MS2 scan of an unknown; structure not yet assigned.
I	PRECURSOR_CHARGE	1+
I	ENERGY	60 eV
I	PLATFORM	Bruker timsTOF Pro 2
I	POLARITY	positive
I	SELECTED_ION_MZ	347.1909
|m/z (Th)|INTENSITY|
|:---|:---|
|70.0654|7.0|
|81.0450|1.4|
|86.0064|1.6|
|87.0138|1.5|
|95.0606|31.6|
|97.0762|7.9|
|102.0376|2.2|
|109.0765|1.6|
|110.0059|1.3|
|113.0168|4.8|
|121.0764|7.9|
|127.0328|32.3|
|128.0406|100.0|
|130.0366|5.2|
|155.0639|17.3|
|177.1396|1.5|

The [M+H]+ assignment implies a neutral mass of 347.1909 - 1.0073 = 346.1836 Da.
Taking C18H26N4OS from the 38 candidates at 10 ppm (+2.6 ppm error, RDBE 8).
Key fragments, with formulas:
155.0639 C7H11N2S+, loss of C11H16N2O
128.0406 C5H8N2S+, loss of C13H19N2O
127.0328 C5H7N2S+, loss of C13H20N2O
121.0764 C7H9N2+, loss of C11H18N2OS
113.0168 C4H5N2S+, loss of C14H22N2O
97.0762 C5H9N2+, loss of C13H18N2OS
95.0606 C5H7N2+, loss of C13H20N2OS
Possible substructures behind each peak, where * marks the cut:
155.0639 *C(C)Sc1nc(C)c(C)n1*
128.0406 *Sc1nc(C)c(C)n1*
127.0328 *Sc1nc(C)c(C)n1*
97.0762 *c1nc(C)c(C)n1*
This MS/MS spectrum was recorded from Cc1nc(SC(C)c2nc(C3CC3)no2)n(C2CCCCC2)c1C, which has the formula C18H26N4OS.
